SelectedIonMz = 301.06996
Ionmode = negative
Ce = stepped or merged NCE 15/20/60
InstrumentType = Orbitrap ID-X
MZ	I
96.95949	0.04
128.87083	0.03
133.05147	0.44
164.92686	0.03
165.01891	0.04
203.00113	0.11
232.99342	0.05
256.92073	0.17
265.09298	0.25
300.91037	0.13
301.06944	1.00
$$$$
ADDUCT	[M+Cl]-
CANDIDATE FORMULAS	C13H21Cl2F (+0.5 ppm), C9H16F2N4OS (-2.7 ppm), C11H17ClF2N2O (+3.0 ppm), C11H14N4O4 (-3.6 ppm); 9 CHNOPSFCl formulas within 5 ppm
FORMULA	C11H14N4O4
GROUPS	alcohol, pyridine, imidazole
SMILES	Nc1nccc2c1ncn2C1OC(CO)C(O)C1O
